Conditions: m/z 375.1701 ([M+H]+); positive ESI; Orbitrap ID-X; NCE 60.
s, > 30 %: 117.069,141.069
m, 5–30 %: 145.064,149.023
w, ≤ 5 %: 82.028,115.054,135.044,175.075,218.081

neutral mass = 374.1630
precursor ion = C23H23N2O3+
fragments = 175.075 C11H11O2+; 145.064 C10H9O+; 141.069 C11H9+; 117.069 C9H9+; 115.054 C9H7+
formula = C23H22N2O3
rdbe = 14
groups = urea, benzene ring, pyrrolidine
smiles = O=C(NCc1cccc2ccccc12)N1CCC(c2ccc3c(c2)OCO3)C1
